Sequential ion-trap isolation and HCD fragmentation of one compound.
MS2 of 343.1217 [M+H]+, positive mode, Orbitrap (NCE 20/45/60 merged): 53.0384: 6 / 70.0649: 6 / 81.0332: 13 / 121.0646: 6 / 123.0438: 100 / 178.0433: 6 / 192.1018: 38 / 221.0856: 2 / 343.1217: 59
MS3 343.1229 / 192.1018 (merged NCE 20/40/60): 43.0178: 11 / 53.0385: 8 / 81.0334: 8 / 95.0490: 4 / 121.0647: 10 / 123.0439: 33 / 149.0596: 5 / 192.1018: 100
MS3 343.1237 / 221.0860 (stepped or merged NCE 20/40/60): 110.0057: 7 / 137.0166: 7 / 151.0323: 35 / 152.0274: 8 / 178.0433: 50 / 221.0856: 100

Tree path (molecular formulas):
C17H19N4O2S+, minus C6H5N3S gives C11H14NO2+
C17H19N4O2S+, minus C7H6O2 gives C10H13N4S+
Q: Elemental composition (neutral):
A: C17H18N4O2S
Q: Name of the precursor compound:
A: 1-(2,5-dimethylfuran-3-carbonyl)-4-{thieno[3,2-d]pyrimidin-4-yl}piperazine
Q: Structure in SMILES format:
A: Cc1cc(C(=O)N2CCN(c3ncnc4ccsc34)CC2)c(C)o1
